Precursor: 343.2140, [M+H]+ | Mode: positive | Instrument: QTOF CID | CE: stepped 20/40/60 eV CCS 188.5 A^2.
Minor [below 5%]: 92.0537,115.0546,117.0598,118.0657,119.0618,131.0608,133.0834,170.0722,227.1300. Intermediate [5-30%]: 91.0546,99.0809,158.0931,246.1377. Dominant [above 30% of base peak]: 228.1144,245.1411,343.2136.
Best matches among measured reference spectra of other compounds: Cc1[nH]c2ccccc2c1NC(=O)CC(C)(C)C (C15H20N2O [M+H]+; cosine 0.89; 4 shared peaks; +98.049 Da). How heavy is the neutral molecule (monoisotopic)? 342.2056. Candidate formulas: C19H26N4O2 (+3.4 ppm), C11H30N6O4S (+5.3 ppm), C12H23FN10O (+7.9 ppm), C12H31FN6S2 (+9.2 ppm); 32 CHNOPSFCl formulas within 10 ppm. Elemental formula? C19H26N4O2. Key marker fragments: 91.0546 = benzyl/tropylium. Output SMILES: Cc1nc(C(=O)NC2(C)CCCOC2)nn1-c1ccccc1C(C)C. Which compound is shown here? 5-methyl-N-(3-methyloxan-3-yl)-1-[2-(propan-2-yl)phenyl]-1H-1,2,4-triazole-3-carboxamide.
